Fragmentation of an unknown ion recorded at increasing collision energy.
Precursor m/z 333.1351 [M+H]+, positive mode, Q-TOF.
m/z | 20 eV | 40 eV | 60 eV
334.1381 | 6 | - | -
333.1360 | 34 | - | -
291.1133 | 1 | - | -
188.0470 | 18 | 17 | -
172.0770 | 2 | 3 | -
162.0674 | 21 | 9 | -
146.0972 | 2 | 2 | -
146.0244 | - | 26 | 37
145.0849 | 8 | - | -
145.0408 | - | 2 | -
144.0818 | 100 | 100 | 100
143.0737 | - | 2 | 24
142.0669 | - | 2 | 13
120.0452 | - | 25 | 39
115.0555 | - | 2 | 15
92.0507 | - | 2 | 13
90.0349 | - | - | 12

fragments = 188.0470 C9H6N3O2+; 162.0674 C8H8N3O+; 144.0818 C10H10N+; 143.0737 C10H9N+; 142.0669 C10H8N+; 120.0452 C7H6NO+; 115.0555 C9H7+; 92.0507 C6H6N+
formula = C19H16N4O2
smiles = Cc1ccc2c(CC(=O)Nc3ccc(-c4nnco4)cc3)c[nH]c2c1
